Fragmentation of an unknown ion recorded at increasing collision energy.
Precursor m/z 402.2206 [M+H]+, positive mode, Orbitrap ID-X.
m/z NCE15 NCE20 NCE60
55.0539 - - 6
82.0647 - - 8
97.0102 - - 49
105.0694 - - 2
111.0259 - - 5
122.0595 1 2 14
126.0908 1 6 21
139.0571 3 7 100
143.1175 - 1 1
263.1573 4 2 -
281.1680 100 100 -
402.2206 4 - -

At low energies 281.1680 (C15H25N2OS+) dominates the spectrum; 139.0571 (C8H11S+) does so at high energies.
FORMULA: C22H31N3O2S
CLASS: N-acylpiperidines
NAME: 2-[1-(3,5-DIMETHYL-1H-PYRROLE-2-CARBONYL)PIPERIDIN-4-YL]-N-[2-METHYL-1-(THIOPHEN-2-YL)PROPYL]ACETAMIDE
SMILES: Cc1cc(C)c(C(=O)N2CCC(CC(=O)NC(c3cccs3)C(C)C)CC2)[nH]1
